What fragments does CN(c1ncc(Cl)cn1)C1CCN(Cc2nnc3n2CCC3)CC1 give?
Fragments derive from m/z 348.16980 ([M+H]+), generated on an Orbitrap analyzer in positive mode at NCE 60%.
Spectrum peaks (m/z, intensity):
<MZ>44.04930 68.04913 70.06478 96.08042 122.07095 142.01640 181.04003 196.06349</MZ>
<intensity>0.15 0.05 0.05 0.53 0.05 0.05 0.05 1.00</intensity>
